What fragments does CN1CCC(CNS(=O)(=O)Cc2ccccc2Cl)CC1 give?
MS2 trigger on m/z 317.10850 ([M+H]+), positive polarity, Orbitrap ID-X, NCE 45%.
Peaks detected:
HIGH: 125.01465
MID: 112.11153 110.09588 317.10838
LOW: 99.10374 98.09593 96.08022 111.10382
